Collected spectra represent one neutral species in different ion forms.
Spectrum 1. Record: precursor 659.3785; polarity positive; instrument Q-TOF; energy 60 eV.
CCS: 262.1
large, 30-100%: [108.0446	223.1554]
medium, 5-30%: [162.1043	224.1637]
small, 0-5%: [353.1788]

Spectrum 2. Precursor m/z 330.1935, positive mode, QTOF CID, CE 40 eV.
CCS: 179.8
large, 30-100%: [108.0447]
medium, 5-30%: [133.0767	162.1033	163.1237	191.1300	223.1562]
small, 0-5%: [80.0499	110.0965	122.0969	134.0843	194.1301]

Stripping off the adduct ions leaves 329.1856 from 659.3785 as [2M+H]+, 329.1862 from 330.1935 as [M+H]+.
Formula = C17H23N5O2
Fragments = from the [M+H]+ precursor, 223.1562 C11H19N4O+, 191.1300 C10H15N4+, 163.1237 C10H15N2+, 162.1033 C9H12N3+, 108.0447 C6H6NO+
Smiles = COCc1n[nH]c(C2CN(C(=O)c3cc[nH]c3C)CC2C2CC2)n1
